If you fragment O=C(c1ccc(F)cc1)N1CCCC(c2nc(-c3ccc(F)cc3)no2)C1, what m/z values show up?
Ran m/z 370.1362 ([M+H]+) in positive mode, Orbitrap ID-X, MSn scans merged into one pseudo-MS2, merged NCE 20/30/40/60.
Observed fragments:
         peak_mz    Abundance [%]
          65.039                7
          74.015               18
          75.023               75
          95.029                8
         113.040               51
         123.024              100
         123.035               40
         234.093                7
